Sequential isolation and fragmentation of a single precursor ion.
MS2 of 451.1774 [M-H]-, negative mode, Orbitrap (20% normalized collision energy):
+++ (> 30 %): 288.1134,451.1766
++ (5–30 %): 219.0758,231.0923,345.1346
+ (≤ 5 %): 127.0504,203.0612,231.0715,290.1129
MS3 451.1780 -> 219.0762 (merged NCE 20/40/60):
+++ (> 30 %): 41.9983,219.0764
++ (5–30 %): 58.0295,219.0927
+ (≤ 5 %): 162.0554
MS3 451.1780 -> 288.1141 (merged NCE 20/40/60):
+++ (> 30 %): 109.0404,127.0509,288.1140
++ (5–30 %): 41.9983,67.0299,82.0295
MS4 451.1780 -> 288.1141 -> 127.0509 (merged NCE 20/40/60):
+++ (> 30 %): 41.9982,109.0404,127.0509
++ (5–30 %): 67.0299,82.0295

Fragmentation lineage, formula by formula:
C24H24FN4O4- -(C13H13FN2O)-> C11H11N2O3-
- From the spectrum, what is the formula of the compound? C24H25FN4O4
- Propose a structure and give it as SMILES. COc1ccccc1CN1C(=O)NC(CCC(=O)NCCc2c[nH]c3ccc(F)cc23)C1=O
